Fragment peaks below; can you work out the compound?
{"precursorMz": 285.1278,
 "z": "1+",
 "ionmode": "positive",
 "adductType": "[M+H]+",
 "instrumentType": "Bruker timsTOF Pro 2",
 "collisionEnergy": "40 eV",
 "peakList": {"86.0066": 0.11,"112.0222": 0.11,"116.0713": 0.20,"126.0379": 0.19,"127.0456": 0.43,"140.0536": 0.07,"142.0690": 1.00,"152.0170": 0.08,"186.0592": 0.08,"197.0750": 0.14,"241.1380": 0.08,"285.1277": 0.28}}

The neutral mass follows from [M+H]+ as 285.1278 - 1.0073 = 284.1205 Da.
Neutral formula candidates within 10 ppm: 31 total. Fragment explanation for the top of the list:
C13H20N2O3S +3.7 ppm, 100%
C11H17FN6S -5.0 ppm, 77%
C7H21N6O2PS +7.4 ppm, 97%
C8H18F2N6OS -9.0 ppm, 82%
Since C13H20N2O3S explains more fragment intensity than any rival, it was chosen (+3.7 ppm, RDBE 5).
Which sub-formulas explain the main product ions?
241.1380 C12H21N2OS+, loss of carbon dioxide (CO2)
197.0750 C9H13N2OS+, loss of C4H8O2
152.0170 C7H6NOS+, loss of C6H15NO2
142.0690 C7H12NS+, loss of C6H9NO3
140.0536 C7H10NS+, loss of C6H11NO3
127.0456 C6H9NS+, loss of C7H12NO3
126.0379 C6H8NS+, loss of C7H13NO3
116.0713 C5H10NO2+, loss of C8H11NOS
86.0066 C3H4NS+, loss of C10H17NO3
Substructure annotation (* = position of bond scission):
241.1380 *CN(CCC)C(=O)c1scnc1C(C)(C)C
142.0690 *c1scnc1C(C)(C)C
140.0536 *c1scnc1C(C)(C)C
116.0713 *N(CCC)CC(=O)O
Verdict: 2-[1-(4-tert-butyl-1,3-thiazol-5-yl)-N-propylformamido]acetic acid, formula C13H20N2O3S, SMILES C(C)CN(CC(=O)O)C(=O)c1scnc1C(C)(C)C.
